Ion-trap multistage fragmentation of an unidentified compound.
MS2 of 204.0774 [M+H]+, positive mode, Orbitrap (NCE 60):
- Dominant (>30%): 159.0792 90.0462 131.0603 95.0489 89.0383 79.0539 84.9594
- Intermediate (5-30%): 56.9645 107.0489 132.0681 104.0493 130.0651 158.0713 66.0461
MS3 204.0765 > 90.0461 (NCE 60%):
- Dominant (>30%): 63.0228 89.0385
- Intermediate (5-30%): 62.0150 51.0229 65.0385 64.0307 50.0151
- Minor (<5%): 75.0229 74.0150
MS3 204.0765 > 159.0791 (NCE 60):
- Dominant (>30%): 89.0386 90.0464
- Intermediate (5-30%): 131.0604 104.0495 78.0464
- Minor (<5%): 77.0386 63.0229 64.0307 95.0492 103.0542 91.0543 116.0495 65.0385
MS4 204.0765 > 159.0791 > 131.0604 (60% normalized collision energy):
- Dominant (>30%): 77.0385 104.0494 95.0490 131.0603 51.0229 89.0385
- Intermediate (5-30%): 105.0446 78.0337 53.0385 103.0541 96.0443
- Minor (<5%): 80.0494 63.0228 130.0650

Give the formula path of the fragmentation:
C10H10N3O2+ -(C3H4N3O2)-> C7H6+
C10H10N3O2+ -(CHO2)-> C9H9N3+ -(CH2N)-> C8H7N2+
{"formula": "C10H9N3O2", "smiles": "c1(-n2cnnc2)ccc(CC(=O)O)cc1"}
